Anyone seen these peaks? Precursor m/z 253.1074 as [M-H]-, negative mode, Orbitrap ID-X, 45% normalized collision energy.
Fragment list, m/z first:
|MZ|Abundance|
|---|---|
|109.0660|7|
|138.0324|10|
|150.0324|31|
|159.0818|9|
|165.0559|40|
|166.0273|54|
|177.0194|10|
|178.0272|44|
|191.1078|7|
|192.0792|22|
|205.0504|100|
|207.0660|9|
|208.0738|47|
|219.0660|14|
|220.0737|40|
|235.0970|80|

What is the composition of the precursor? C13H17O5-
Which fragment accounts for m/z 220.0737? C12H12O4-
Composition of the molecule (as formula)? C13H18O5
Which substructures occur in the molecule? ketone, phenol, alcohol, methoxy, benzene ring
Molecular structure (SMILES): CCCC(=O)c1c(OC)cc(O)c(CCO)c1O
Proposed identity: Phomalone
